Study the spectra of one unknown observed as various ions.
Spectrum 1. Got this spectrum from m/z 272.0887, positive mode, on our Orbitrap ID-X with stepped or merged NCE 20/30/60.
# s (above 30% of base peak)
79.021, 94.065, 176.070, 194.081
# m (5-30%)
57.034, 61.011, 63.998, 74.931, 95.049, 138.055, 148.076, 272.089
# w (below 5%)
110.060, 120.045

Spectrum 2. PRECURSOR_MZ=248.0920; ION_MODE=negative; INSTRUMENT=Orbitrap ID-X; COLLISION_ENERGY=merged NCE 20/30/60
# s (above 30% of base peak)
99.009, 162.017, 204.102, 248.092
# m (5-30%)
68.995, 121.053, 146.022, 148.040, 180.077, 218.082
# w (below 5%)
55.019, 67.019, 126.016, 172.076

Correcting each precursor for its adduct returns 249.0995 from 272.0887 as [M+Na]+; 249.0993 from 248.0920 as [M-H]-.
- Write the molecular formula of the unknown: C13H15NO4
- Formula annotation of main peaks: from the [M+Na]+ precursor, 194.081 C10H12NO3+; 176.070 C10H10NO2+; 148.076 C9H10NO+; 94.065 C6H8N+; 57.034 C3H5O+
- Any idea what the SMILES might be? COc1ccc(C)cc1N1CC(C(=O)O)CC1=O
